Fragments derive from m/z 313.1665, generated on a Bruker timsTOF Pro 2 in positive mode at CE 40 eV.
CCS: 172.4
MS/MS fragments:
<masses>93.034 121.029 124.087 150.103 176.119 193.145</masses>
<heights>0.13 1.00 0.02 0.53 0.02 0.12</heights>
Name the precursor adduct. [M+H]+
Neutral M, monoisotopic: 312.1586
Candidate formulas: C17H20N4O2 (+1.9 ppm), C14H26F2O3S (+6.9 ppm), C12H26FN2O4P (-7.0 ppm), C15H30Cl2O2 (-9.8 ppm); 32 CHNOPSFCl formulas within 10 ppm
Give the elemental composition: C17H20N4O2
Write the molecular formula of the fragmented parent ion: C17H21N4O2+
Resolved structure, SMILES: Cc1cnc(N2CCN(C(=O)c3ccc(O)cc3)CC2)nc1C
